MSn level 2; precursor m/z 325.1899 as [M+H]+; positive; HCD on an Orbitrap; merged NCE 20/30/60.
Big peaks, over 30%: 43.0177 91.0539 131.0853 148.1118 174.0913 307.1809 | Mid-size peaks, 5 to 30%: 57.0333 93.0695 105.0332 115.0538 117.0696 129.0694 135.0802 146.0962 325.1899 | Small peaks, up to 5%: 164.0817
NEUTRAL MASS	324.1838
CANDIDATE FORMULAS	C20H24N2O2 (-3.6 ppm), C18H23F3N2 (+4.0 ppm), C16H20N8 (+4.7 ppm); 14 CHNOPSFCl formulas within 5 ppm
FORMULA	C20H24N2O2
PRECURSOR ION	C20H25N2O2+
FRAGMENTS	307.1809 C20H23N2O+; 174.0913 C11H12NO+; 148.1118 C10H14N+; 135.0802 C9H11O+; 131.0853 C10H11+; 117.0696 C9H9+; 91.0539 C7H7+; 43.0177 C2H3O+
RDBE	10
GROUPS	alcohol; urea; benzene ring; pyrrolidine
SMILES	CC(O)c1ccc(CNC(=O)N2CCC(c3ccccc3)C2)cc1
